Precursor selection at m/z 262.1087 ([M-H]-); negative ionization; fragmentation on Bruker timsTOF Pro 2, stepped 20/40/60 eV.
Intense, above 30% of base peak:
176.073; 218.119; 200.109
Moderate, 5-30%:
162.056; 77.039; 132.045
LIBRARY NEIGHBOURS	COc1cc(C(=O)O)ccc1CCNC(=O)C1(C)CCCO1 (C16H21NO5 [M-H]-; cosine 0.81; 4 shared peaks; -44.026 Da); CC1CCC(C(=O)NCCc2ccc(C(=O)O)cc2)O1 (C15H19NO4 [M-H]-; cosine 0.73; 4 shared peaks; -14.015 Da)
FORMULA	C14H17NO4
PRECURSOR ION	C14H16NO4-
RDBE	7
GROUPS	carboxylic acid, amide, benzene ring
SMILES	CC1CCC(C(=O)NC(C(=O)O)c2ccccc2)O1
